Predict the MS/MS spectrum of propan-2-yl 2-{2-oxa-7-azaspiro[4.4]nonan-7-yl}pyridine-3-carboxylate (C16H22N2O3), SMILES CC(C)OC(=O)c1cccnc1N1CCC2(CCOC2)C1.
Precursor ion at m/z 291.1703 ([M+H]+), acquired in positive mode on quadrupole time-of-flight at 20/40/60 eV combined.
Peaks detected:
peaks = [(77.0390,2),(78.0341,18),(79.0545,2),(81.0702,2),(97.0652,4),(106.0292,29),(107.0608,14),(121.0399,3),(133.0401,55),(135.0546,4),(151.0507,17),(161.0712,4),(168.0684,2),(183.0923,4),(201.1027,4),(205.1339,5),(213.1024,3),(231.1130,17),(249.1242,100),(291.1710,37)]
